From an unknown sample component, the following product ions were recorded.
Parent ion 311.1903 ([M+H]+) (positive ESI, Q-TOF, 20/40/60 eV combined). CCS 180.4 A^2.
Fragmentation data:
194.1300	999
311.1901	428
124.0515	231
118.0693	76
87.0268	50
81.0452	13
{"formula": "C15H26N4OS", "smiles": "Cc1c(NC(=O)N(C)C2CCSC2)cnn1CCC(C)C"}
